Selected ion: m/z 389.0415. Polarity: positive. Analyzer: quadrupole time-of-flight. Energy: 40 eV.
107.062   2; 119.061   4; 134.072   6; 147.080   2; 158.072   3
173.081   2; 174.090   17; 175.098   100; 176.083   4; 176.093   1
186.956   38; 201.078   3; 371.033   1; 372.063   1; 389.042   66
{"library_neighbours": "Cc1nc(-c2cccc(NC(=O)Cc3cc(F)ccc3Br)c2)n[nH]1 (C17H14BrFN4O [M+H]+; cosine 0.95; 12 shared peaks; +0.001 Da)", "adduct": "[M+H]+", "formula": "C17H14BrFN4O", "precursor_ion": "C17H15BrFN4O+", "fragments": "201.078 C10H9N4O+; 186.956 C7H5BrF+; 158.072 C9H8N3+", "smiles": "Cc1nc(-c2cccc(NC(=O)Cc3cc(Br)ccc3F)c2)n[nH]1"}
